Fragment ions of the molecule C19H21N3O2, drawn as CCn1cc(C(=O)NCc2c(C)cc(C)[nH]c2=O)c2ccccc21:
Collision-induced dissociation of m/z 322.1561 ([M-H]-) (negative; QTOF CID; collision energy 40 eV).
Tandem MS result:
116.051 , 10 C8H6N-
122.060 , 59 C7H8NO-
134.062 , 100 C8H8NO-
144.082 , 13 C10H10N-
159.054 , 9
187.087 , 36 C11H11N2O-
CCS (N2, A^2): 187.2
